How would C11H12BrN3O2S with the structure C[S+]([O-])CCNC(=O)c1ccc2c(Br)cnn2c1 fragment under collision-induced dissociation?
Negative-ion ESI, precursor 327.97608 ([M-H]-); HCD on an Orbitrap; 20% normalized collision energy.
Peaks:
m/z;Abundance %;Ion
41.99805;18;CNO-
60.97475;3;CHOS-
62.99040;7;CH3OS-
63.96188;13;
76.96970;15;
77.97752;3;
78.91833;19;Br-
132.01183;4;C4H6NO2S-
194.95563;13;C7H4BrN2-
237.96130;59;C8H5BrN3O-
250.96918;5;
263.97690;60;C10H7BrN3O-
312.95184;15;C10H8BrN3O2S-
327.97525;100;C11H11BrN3O2S-
